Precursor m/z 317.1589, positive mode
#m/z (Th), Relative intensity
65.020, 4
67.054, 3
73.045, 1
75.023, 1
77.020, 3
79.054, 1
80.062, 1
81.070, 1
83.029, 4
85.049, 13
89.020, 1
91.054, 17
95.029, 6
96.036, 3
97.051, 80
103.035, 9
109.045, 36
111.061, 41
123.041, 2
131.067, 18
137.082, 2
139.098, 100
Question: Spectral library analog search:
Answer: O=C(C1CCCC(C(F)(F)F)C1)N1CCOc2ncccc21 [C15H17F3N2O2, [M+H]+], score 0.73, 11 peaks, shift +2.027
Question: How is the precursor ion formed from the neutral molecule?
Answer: [M+H]+
Question: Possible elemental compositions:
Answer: C14H19F3N4O (+1.7 ppm), C16H25FO3S (+2.5 ppm), C12H24F3N2O2P (-3.6 ppm), C9H22F2N6O2S (+7.3 ppm); 38 CHNOPSFCl formulas within 10 ppm
Question: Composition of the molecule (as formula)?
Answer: C14H19F3N4O
Question: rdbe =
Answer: 6
Question: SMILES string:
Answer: CC1CN(C(=O)C2CCCC(C(F)(F)F)C2)c2ncnn2C1
Question: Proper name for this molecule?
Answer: 6-methyl-4-[3-(trifluoromethyl)cyclohexanecarbonyl]-4H,5H,6H,7H-[1,2,4]triazolo[1,5-a]pyrimidine
Question: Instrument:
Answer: Bruker timsTOF Pro 2
Question: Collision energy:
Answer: 60 eV
Question: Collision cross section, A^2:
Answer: 170.3
